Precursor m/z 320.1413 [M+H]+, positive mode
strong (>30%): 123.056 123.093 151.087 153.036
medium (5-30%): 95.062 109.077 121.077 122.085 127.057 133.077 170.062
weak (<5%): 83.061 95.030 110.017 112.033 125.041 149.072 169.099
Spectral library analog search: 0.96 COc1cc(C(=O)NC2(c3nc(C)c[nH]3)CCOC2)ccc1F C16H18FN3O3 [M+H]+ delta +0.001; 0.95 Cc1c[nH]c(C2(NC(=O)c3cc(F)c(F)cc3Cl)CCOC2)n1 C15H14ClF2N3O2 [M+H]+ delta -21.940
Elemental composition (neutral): C16H18FN3O3
Exercise: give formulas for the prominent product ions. 170.062 C8H9FNO2+, 153.036 C8H6FO2+, 127.057 C7H8FO+
Loss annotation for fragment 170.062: C8H10N2O
Degrees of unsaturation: 9
Which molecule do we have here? 2-fluoro-3-methoxy-N-[3-(4-methyl-1H-imidazol-2-yl)oxolan-3-yl]benzamide
What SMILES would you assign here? COc1cccc(C(=O)NC2(c3nc(C)c[nH]3)CCOC2)c1F
MS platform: Bruker timsTOF Pro 2
Energy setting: 40 eV
CCS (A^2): 174.8
